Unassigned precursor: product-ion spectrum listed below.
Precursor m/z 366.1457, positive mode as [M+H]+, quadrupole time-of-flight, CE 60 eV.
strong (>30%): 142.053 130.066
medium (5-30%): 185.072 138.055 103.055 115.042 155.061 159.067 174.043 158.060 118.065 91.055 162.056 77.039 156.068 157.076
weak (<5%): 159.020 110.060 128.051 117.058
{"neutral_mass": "365.1376", "formula": "C20H19N3O4", "rdbe": "13", "groups": "amide; methoxy; benzene ring", "smiles": "c1(OC)ccc(NC(=O)c2nn(-c3ccc(C)cc3)ccc2=O)c(OC)c1", "name": "N-(2,4-dimethoxyphenyl)-1-(4-methylphenyl)-4-oxo-1,4-dihydropyridazine-3-carboxamide"}
